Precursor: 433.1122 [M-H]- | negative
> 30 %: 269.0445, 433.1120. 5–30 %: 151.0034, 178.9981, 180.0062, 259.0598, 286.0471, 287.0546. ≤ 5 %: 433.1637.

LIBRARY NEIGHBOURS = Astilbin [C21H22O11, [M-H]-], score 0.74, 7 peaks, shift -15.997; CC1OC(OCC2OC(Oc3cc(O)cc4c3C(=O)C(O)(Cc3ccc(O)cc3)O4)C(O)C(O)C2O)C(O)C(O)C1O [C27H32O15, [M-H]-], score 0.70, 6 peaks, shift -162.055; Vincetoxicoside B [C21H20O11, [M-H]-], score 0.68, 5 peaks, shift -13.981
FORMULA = C21H22O10
FRAGMENTS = 287.0546 C15H11O6-, 286.0471 C15H10O6-, 269.0445 C15H9O5-, 178.9981 C8H3O5-, 151.0034 C7H3O4-
CLASS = Flavonoids / Flavonoid glycosides
NP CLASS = Shikimates and Phenylpropanoids; Flavonoids; Dihydroflavonols
GROUPS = ketone; phenol; alcohol; glycoside; benzene ring
SMILES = CC1OC(OC2C(=O)c3c(O)cc(O)cc3OC2c2ccc(O)cc2)C(O)C(O)C1O
NAME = Engeletin
INSTRUMENT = Orbitrap ID-X
COLLISION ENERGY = 20% (normalized)
